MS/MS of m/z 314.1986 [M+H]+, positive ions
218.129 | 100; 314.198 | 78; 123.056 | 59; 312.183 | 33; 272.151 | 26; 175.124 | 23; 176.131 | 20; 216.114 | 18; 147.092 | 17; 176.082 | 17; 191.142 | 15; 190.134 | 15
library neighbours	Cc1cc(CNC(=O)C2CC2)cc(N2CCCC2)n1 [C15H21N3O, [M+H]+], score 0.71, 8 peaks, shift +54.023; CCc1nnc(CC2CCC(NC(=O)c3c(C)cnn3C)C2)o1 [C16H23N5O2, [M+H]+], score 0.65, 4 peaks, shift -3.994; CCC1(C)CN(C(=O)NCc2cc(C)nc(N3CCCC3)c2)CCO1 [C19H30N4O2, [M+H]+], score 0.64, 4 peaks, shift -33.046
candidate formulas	C17H23N5O (+3.4 ppm), C17H31NS2 (+4.9 ppm), C12H29FN3O3P (-5.5 ppm), C12H23F4N5 (+7.6 ppm); 15 CHNOPSFCl formulas within 10 ppm
formula	C17H23N5O
groups	amide, pyridine, pyrrolidine, pyrazole
smiles	Cc1cc(CNC(=O)c2cc(C)nn2C)cc(N2CCCC2)n1
instrument	Bruker timsTOF Pro 2
collision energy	40 eV
ccs	186.1
